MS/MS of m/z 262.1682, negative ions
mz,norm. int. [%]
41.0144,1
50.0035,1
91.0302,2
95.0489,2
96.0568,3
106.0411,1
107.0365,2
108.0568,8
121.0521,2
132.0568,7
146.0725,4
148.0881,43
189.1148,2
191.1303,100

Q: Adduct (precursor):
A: [M-H]-
Q: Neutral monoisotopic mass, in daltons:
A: 263.1746
Q: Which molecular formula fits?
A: C13H21N5O
Q: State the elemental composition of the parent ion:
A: C13H20N5O-
Q: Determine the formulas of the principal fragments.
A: 191.1303 C10H15N4-; 148.0881 C8H10N3-; 146.0725 C8H8N3-; 132.0568 C7H6N3-; 108.0568 C5H6N3-; 96.0568 C4H6N3-
Q: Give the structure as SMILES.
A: CCNC(=O)N1CC(c2n[nH]c(C)n2)C(C2CC2)C1
Q: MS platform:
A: Orbitrap ID-X, MSn scans merged into one pseudo-MS2
Q: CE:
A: merged NCE 15/20/40/60
